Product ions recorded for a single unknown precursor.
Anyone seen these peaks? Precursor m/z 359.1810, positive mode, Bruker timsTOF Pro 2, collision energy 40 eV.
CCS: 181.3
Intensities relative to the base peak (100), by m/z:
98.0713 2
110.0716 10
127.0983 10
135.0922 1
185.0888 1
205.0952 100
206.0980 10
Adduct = [M+H]+
Formula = C15H21F3N6O
Smiles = Cc1nc(CCNC(=O)C(C)c2c(C)nn(CC(F)(F)F)c2C)n[nH]1
